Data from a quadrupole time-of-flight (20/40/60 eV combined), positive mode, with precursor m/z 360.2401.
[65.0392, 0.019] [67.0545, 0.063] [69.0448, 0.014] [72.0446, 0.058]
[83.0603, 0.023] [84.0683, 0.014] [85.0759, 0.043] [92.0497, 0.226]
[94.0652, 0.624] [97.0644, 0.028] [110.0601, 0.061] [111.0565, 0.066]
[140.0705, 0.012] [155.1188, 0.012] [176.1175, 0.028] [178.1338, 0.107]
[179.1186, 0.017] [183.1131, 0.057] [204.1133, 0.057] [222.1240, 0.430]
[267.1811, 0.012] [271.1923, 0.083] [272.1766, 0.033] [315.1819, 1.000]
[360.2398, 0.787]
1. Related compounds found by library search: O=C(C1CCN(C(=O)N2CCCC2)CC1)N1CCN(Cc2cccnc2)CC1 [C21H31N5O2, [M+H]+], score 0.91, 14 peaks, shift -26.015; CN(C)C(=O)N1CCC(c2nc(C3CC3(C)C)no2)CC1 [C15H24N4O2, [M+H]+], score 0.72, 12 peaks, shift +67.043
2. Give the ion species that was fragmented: [M+H]+
3. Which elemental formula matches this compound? C19H29N5O2
4. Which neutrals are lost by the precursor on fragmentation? C2H7N (dimethylamine or ethylamine) to 315.1819
5. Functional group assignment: amide; tertiary amine; urea; pyridine; piperidine; piperazine
6. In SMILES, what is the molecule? CN(C)C(=O)N1CCC(C(=O)N2CCN(Cc3cccnc3)CC2)CC1
